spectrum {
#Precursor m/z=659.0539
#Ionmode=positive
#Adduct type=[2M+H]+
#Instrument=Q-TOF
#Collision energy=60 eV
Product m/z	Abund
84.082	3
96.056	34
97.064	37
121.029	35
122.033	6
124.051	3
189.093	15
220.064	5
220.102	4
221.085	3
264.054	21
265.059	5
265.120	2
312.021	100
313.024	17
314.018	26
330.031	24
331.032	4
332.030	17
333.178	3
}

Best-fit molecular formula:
C12H12ClN3O4S
Formula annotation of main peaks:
96.056 C4H6N3+
Proposed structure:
O=C(O)c1cc(S(=O)(=O)Nc2ccn(C)n2)cc(Cl)c1C
Compound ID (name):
3-chloro-2-methyl-5-[(1-methyl-1H-pyrazol-3-yl)sulfamoyl]benzoic acid
